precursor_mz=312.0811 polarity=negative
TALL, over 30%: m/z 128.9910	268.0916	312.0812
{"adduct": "[M-H]-", "candidate_formulas": "C15H17ClFNO3 (+0.9 ppm), C14H17FNO4P (+1.4 ppm), C11H18F3N3S2 (-3.3 ppm), C17H16NO3P (+5.1 ppm); 52 CHNOPSFCl formulas within 10 ppm", "formula": "C15H17ClFNO3", "smiles": "O=C(O)CC1CCCN(C(=O)c2cc(F)cc(Cl)c2)CC1", "instrument": "Bruker timsTOF Pro 2", "collision_energy": "stepped 20/40/60 eV", "ccs": "175.0"}
